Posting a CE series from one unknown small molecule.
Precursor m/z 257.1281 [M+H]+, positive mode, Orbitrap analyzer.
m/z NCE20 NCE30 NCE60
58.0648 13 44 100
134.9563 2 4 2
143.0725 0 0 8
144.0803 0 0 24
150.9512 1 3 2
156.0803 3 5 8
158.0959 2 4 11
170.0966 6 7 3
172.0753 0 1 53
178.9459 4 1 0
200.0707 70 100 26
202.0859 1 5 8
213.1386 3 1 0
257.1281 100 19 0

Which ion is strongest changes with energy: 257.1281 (C15H17N2O2+) at the low end, 58.0648 (C3H8N+) at the high end.
Fragments	200.0707 C12H10NO2+; 172.0753 C11H10NO+; 158.0959 C11H12N+; 144.0803 C10H10N+; 58.0648 C3H8N+
Formula	C15H16N2O2
Smiles	CCN1CCc2nc3ccccc3c(C(=O)O)c2C1
